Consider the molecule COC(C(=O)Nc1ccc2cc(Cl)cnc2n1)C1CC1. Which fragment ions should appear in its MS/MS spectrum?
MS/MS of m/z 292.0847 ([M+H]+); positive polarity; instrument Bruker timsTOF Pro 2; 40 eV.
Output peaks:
85.0656	11	C5H9O+
135.9957	2
163.0064	89	C8H4ClN2+
180.0330	15	C8H7ClN3+
181.0169	3
192.0340	5	C9H7ClN3+
204.0339	5	C10H7ClN3+
205.0517	7
206.0123	100	C9H5ClN3O+
215.0376	65
216.0357	20
217.0405	34
219.0202	12
232.0641	39	C12H11ClN3+
